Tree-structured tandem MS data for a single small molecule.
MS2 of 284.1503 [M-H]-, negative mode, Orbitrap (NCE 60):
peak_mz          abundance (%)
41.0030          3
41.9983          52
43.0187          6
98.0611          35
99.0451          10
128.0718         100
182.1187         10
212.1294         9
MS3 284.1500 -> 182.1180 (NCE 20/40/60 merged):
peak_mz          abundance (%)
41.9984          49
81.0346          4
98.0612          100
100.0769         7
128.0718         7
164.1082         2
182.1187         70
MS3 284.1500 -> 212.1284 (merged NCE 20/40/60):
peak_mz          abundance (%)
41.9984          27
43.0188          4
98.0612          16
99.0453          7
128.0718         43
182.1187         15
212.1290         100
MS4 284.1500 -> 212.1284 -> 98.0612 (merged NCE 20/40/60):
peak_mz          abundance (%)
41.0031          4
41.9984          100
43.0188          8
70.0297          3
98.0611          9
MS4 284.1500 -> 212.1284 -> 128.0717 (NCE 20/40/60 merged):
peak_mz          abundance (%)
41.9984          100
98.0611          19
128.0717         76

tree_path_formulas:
C14H22NO5- -(C4H6O3)-> C10H16NO2-
C14H22NO5- -(C3H4O2)-> C11H18NO3- -(C6H10O2)-> C5H8NO-
C14H22NO5- -(C3H4O2)-> C11H18NO3- -(C5H8O)-> C6H10NO2-
Molecular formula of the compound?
C14H23NO5
Tentative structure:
O=C(O)CCN(CC1CCCO1)C(=O)C1CCCOC1
Substance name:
3-[1-(oxan-3-yl)-N-[(oxolan-2-yl)methyl]formamido]propanoic acid
